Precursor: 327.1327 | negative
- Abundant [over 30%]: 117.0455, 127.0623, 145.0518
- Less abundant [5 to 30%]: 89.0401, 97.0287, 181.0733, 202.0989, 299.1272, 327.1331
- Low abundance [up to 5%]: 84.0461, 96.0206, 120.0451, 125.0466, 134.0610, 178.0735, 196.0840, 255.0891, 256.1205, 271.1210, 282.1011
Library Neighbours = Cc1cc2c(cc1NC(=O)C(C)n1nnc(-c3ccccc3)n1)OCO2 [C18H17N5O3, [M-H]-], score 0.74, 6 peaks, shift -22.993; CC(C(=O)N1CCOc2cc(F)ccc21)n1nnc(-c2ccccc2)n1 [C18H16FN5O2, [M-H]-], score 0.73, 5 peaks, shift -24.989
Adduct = [M-H]-
Candidate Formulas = C14H16N8O2 (+1.1 ppm), C17H23F2O2P (-1.2 ppm), C9H22FN6O4P (-7.4 ppm), C14H18F6N2 (+7.8 ppm); 49 CHNOPSFCl formulas within 10 ppm
Formula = C14H16N8O2
Fragments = 181.0733 C7H9N4O2-, 145.0518 C7H5N4-, 127.0623 C4H7N4O-, 125.0466 C4H5N4O-, 96.0206 C3H2N3O-
Rdbe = 11
Smiles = CC(C(=O)N(C)Cc1n[nH]c(=O)[nH]1)n1nnc(-c2ccccc2)n1
Instrument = Bruker timsTOF Pro 2
Collision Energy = 20/40/60 eV combined
Ccs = 185.3
